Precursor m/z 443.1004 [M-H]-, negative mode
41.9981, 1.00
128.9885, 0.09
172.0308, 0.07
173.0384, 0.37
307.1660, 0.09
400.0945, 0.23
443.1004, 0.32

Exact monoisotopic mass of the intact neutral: 444.1079. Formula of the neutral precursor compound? C18H19F3N4O4S. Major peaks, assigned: 400.0945 C17H17F3N3O3S-, 41.9981 CNO-. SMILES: CN(C)S(=O)(=O)c1c[nH]c(C(=O)N2CCNC(=O)C2c2ccc(C(F)(F)F)cc2)c1. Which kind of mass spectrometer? Orbitrap ID-X. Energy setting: merged NCE 20/30/60.
